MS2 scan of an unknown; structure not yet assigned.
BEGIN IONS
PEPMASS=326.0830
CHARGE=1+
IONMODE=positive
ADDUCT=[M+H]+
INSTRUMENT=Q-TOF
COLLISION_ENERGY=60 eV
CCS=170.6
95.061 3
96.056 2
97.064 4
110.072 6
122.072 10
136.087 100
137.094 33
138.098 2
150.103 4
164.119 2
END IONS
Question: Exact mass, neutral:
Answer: 325.0749
Question: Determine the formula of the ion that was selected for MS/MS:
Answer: C15H18Cl2N3O+
Question: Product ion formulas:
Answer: 150.103 C8H12N3+, 136.087 C7H10N3+, 122.072 C6H8N3+, 110.072 C5H8N3+
Question: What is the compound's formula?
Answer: C15H17Cl2N3O
Question: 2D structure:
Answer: Clc1ccc(OCCCc2nnc3n2CCCC3)c(Cl)c1
